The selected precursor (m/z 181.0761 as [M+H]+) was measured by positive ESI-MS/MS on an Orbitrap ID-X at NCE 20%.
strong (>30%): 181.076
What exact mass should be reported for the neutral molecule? 180.0687. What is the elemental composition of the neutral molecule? C12H8N2. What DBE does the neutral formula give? 10.
